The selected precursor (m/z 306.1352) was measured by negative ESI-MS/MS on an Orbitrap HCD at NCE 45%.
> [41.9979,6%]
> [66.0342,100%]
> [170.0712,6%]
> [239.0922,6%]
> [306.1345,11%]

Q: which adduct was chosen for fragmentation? [M-H]-. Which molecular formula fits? C17H17N5O. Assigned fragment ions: 239.0922 C13H11N4O-; 170.0712 C10H8N3-; 66.0342 C4H4N-. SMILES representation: O=C(NCCn1cccc1)c1cccc(Nc2ncccn2)c1.
